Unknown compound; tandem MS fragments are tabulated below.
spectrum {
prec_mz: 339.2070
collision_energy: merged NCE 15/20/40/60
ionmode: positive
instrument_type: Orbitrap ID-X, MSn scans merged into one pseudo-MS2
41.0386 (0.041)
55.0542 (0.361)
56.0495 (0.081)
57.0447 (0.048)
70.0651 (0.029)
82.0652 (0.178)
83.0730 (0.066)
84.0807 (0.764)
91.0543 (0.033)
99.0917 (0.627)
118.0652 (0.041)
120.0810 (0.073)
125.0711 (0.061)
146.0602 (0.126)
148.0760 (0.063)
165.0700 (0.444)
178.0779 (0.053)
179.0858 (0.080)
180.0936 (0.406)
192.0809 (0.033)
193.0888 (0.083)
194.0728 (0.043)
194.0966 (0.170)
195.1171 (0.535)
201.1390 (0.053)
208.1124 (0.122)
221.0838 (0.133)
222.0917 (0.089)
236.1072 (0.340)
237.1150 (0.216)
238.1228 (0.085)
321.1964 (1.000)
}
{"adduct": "[M+H]+", "formula": "C21H26N2O2", "smiles": "Cc1cccc(C(O)(C(=O)NN2CCCCC2)c2cccc(C)c2)c1"}
